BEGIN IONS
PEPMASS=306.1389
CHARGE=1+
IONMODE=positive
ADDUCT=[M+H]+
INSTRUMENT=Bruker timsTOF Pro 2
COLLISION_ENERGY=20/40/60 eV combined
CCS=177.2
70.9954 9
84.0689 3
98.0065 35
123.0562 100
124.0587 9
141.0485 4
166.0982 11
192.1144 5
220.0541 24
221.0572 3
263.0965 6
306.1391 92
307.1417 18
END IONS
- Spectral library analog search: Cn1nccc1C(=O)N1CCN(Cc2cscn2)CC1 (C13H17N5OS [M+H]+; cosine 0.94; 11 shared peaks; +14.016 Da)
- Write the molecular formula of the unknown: C14H19N5OS
- Which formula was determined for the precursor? C14H20N5OS+
- Major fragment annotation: 166.0982 C8H12N3O+, 123.0562 C6H7N2O+, 98.0065 C4H4NS+
- Give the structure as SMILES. Cc1cc(C(=O)N2CCN(Cc3cscn3)CC2)n(C)n1
